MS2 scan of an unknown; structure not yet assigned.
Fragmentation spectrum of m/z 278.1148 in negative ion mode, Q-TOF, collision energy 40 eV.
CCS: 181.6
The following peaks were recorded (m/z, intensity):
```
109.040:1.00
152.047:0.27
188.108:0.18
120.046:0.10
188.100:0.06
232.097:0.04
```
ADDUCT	[M-H]-
FORMULA	C13H17N3O4
SMILES	C1CCC1C(CNC(=O)c1ccc(=O)n(C)n1)C(=O)O
